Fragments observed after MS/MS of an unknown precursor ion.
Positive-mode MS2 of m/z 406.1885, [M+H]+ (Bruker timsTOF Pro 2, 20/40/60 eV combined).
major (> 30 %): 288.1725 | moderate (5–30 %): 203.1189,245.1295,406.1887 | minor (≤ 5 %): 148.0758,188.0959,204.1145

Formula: C22H23N5O3
Groups: amide, methoxy, nitrile, benzene ring, morpholine, pyrazole
Smiles: COc1cccc(-n2nc(C)c(C3COCCN3C(=O)c3ccc(C#N)[nH]3)c2C)c1
